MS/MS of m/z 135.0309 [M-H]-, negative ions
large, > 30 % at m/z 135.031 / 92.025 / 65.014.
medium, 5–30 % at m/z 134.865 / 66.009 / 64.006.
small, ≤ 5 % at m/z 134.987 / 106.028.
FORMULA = C5H4N4O
CLASS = Imidazopyrimidines / Purines and purine derivatives
GROUPS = imidazole, pyrimidine
SMILES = [nH]1cnc2[nH]cnc(=O)c12
NAME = Hypoxanthine
REPORTED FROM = Escherichia coli, Homo sapiens, Beta vulgaris
INSTRUMENT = Orbitrap ID-X, MSn scans merged into one pseudo-MS2
COLLISION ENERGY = NCE 20/40/45/60 merged
